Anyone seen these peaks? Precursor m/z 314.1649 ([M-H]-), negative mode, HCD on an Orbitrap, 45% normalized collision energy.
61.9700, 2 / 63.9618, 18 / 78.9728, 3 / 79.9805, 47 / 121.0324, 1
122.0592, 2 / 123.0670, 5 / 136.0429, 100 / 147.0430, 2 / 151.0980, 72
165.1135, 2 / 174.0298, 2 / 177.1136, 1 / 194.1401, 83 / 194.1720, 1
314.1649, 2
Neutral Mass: 315.1729
Candidate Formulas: C8H26ClN9S (+0.4 ppm), C13H25N5O2S (-2.3 ppm), C15H26ClN3O2 (+2.6 ppm), C14H26N3O3P (+3.2 ppm); 11 CHNOPSFCl formulas within 5 ppm
Formula: C13H25N5O2S
Groups: sulfonamide; pyrimidine
Smiles: CCCCS(=O)(=O)NCCNc1cc(NCC)nc(C)n1
